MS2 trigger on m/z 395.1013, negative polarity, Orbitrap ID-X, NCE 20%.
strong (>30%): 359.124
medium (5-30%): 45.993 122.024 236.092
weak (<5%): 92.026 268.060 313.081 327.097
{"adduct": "[M+Cl]-", "candidate_formulas": "C14H24F4N2S2 (+0.5 ppm), C18H20N2O6 (-0.7 ppm), C18H23ClF2O3 (+4.2 ppm); 46 CHNOPSFCl formulas within 5 ppm", "formula": "C18H20N2O6", "fragments": "359.124 C18H19N2O6-; 236.092 C12H14NO4-; 122.024 C6H4NO2-", "neutral_losses": "ClH (hydrogen chloride) to 359.124", "class": "Organoheterocyclic compounds > Pyridines and derivatives > Hydropyridines", "smiles": "CCOC(=O)C1=C(C)NC(C)=C(C(=O)OC)C1c1cccc([N+](=O)[O-])c1", "name": "nitrendipine"}
